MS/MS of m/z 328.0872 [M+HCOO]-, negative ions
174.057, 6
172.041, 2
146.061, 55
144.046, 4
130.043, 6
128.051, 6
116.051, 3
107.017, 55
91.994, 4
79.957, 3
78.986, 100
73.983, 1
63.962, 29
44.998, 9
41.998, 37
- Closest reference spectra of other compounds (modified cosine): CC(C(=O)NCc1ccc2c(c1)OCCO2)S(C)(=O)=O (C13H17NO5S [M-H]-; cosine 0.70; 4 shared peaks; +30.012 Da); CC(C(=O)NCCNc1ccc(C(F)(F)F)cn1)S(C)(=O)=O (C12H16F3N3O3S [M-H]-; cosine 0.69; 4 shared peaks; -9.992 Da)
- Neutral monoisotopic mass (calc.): 283.0878
- Formula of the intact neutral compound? C13H17NO4S
- Identify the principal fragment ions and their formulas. 146.061 C9H8NO-, 107.017 C3H7O2S-, 78.986 CH3O2S-, 63.962 O2S-, 41.998 CNO-
- Telltale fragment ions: 41.998 = cyanate
- Annotation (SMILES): CC(C(=O)NC1c2ccccc2CC1O)S(C)(=O)=O
- Instrument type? Orbitrap ID-X
- CE: NCE 60
